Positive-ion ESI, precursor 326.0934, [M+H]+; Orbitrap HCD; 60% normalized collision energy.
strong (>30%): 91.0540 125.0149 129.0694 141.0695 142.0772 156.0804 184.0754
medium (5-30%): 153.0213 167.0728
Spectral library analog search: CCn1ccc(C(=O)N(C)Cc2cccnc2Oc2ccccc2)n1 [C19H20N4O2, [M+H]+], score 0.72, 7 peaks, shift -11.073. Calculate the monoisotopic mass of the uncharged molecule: 325.0870. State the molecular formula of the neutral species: C19H16ClNO2. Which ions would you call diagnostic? 125.0149 = chlorobenzyl. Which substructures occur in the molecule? amide; benzene ring; aryl chloride. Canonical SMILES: Cc1cc(OCC(=O)Nc2cccc3ccccc23)ccc1Cl. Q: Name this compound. 2-(4-chloro-3-methylphenoxy)-N-(1-naphthyl)acetamide.
